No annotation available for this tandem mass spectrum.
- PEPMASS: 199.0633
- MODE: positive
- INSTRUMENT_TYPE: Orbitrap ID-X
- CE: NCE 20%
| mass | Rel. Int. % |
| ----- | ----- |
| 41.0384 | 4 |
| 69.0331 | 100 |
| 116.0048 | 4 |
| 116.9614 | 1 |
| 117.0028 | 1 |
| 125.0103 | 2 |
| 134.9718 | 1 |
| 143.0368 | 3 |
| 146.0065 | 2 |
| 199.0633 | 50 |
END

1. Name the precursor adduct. [M+H-H2O]+
2. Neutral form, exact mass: 216.0666
3. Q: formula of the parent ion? C9H12ClN2O+
4. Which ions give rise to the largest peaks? 143.0368 C6H8ClN2+; 69.0331 C4H5O+; 41.0384 C3H5+
5. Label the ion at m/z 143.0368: C6H8ClN2+
6. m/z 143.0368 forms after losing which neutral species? C3H4O
7. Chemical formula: C9H13ClN2O2
8. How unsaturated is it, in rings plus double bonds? 4
9. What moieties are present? carboxylic acid, pyrazole, aryl chloride
10. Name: 3-(4-chloro-3,5-dimethyl-1H-pyrazol-1-yl)-2-methylpropanoic acid
11. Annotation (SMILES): Cc1nn(CC(C)C(=O)O)c(C)c1Cl
